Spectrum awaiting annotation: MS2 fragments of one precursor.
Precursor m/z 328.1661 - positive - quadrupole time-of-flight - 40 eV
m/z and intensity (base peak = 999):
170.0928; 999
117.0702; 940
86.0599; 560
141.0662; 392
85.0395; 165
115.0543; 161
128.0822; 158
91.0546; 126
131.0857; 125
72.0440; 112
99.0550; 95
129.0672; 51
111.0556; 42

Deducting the [M+H]+ adduct from the precursor gives 328.1661 - 1.0073 = 327.1588 Da.
Candidates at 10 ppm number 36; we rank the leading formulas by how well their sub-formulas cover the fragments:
C18H21N3O3 +1.6 ppm, 93%
C15H22FN3O4 -1.9 ppm, 93%
C12H22N7O2P +4.8 ppm, 93%
Coverage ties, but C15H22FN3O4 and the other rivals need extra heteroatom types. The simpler C18H21N3O3 is right (+1.6 ppm; RDBE 10).
Working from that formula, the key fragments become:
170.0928 C7H12N3O2+, loss of C11H10O
141.0662 C6H9N2O2+, loss of C12H13NO
131.0857 C10H11+, loss of C8H11N3O3
128.0822 C5H10N3O+, loss of C13H12O2
117.0702 C9H9+, loss of C9H13N3O3
115.0543 C9H7+, loss of C9H15N3O3
91.0546 C7H7+, loss of C11H15N3O3; benzyl/tropylium
86.0599 C4H8NO+, loss of C14H14N2O2
85.0395 C3H5N2O+, loss of C15H17NO2
Substructure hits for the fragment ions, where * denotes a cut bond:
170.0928 *N1CCOC(c2nnc(C)o2)C1
131.0857 *CCC=Cc1ccccc1
117.0702 *CC=Cc1ccccc1
115.0543 *CC=Cc1ccccc1
We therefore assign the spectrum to C(C=Cc1ccccc1)CC(=O)N1CCOC(c2nnc(C)o2)C1, a compound of formula C18H21N3O3.
